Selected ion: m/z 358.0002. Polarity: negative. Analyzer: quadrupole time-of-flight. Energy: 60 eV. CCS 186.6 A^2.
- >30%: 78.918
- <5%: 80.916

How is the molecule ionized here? [M-H]-. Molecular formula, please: C16H11BrFN3O. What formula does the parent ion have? C16H10BrFN3O-. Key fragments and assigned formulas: 78.918 Br-. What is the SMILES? c1(F)cc(Br)ccc1NC(=O)c1cccc(-n2cccn2)c1.
